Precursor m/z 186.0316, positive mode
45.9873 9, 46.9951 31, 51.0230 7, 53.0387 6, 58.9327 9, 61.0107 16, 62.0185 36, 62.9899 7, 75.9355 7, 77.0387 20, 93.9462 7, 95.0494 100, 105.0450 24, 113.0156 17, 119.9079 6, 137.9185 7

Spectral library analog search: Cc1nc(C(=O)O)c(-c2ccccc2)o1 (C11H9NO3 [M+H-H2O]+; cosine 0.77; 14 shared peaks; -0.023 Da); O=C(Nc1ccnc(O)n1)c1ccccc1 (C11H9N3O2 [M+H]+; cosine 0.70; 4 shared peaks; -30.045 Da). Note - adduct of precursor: [M+H]+. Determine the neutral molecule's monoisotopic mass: 185.0244. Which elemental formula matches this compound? C8H8ClNO2. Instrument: Orbitrap ID-X. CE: NCE 60.
